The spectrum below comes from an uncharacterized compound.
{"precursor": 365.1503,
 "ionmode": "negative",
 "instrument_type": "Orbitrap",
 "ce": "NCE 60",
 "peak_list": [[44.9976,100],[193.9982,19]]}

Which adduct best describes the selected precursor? [M+HCOO]-. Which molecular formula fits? C20H20N2O2. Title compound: N-[(2-METHYLPHENYL)METHYL]-3-(3-PHENYL-1,2-OXAZOL-4-YL)PROPANAMIDE. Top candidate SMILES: c1ccc(-c2nocc2CCC(=O)NCc2ccccc2C)cc1.
